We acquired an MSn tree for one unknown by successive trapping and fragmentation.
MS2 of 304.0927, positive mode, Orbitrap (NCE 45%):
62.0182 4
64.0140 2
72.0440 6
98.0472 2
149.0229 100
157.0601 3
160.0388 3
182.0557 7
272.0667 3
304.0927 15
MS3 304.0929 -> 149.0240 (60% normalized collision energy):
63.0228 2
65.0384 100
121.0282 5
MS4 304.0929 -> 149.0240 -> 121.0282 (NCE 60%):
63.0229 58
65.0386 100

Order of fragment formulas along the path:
C14H14N3O5+ -(C6H9N3O2)-> C8H5O3+ -(CO)-> C7H5O2+
Q: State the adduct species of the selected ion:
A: [M+H]+
Q: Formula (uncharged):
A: C14H13N3O5
Q: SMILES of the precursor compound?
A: COc1ncc(NC(=O)c2ccc3c(c2)OCO3)c(OC)n1
